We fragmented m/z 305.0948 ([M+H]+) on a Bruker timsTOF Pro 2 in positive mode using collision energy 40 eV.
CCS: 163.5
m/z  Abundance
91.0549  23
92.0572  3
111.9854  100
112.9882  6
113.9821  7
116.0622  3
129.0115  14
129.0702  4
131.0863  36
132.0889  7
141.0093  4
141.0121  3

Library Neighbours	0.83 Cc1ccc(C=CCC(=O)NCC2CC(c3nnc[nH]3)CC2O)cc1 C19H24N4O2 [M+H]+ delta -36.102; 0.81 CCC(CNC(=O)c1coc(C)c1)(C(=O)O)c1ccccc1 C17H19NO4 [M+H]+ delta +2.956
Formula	C15H16N2O3S
Smiles	CCC(CNC(=O)c1cscn1)(C(=O)O)c1ccccc1
Name	2-phenyl-2-{[(1,3-thiazol-4-yl)formamido]methyl}butanoic acid
